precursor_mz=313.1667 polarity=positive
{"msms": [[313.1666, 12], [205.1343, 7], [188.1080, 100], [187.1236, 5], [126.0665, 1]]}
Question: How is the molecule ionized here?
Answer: [M+H]+
Question: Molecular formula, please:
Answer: C17H20N4O2
Question: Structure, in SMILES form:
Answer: O=C(Cc1ccn[nH]1)NC(CN1CCCC1=O)c1ccccc1
Question: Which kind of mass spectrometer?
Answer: Bruker timsTOF Pro 2
Question: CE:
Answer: 20 eV
Question: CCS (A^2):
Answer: 173.2
